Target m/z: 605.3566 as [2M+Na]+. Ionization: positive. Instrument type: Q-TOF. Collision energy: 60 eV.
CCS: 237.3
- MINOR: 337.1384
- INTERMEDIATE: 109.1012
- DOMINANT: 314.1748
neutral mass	291.1834
formula	C17H25NO3
smiles	COC1CCC(C)(CNC(=O)c2occ3c2CCC3)CC1
